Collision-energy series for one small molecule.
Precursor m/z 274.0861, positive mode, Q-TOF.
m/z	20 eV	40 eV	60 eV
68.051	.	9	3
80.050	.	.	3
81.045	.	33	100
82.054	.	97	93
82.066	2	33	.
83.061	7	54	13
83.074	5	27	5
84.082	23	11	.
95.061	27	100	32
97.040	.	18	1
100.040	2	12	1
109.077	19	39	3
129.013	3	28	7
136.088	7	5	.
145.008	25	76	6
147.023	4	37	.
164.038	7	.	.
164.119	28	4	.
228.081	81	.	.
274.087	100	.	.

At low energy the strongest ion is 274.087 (C10H16N3O4S+), but at high energy 81.045 (C4H5N2+) outgrows it.
Question: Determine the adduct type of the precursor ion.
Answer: [M+H]+
Question: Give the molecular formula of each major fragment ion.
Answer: 228.081 C9H14N3O2S+, 147.023 C4H7N2O2S+, 145.008 C4H5N2O2S+, 129.013 C4H5N2OS+, 100.040 C4H6NO2+, 84.082 C5H10N+, 83.074 C5H9N+, 83.061 C4H7N2+
Question: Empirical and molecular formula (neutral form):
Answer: C10H15N3O4S
Question: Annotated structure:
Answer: CCN(C1(C(=O)O)CC1)S(=O)(=O)c1cnn(C)c1
